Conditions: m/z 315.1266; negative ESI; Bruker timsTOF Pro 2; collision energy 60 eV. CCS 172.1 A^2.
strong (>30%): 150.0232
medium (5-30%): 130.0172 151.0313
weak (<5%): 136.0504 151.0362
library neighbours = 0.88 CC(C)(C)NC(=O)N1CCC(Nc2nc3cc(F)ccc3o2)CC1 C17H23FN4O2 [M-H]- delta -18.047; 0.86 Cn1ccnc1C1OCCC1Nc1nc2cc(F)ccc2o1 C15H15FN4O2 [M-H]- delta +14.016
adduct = [M-H]-
neutral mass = 316.1336
formula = C16H17FN4O2
fragments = 151.0313 C7H4FN2O-; 150.0232 C7H3FN2O-; 130.0172 C7H2N2O-
groups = benzene ring; imidazole; aryl fluoride
smiles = CCn1ccnc1C1OCCC1Nc1nc2cc(F)ccc2o1
